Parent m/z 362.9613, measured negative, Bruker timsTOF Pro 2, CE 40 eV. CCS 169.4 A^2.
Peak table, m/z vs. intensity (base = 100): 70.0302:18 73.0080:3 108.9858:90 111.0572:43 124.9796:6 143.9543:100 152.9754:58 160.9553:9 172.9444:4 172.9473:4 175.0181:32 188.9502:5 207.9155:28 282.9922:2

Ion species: [M-H]-
Molecule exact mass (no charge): 363.9687
What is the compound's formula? C12H10Cl2N2O5S
Does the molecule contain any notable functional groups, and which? carboxylic acid, sulfonamide, benzene ring, aryl chloride
Structure, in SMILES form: Cc1noc(C)c1NS(=O)(=O)c1cc(C(=O)O)cc(Cl)c1Cl
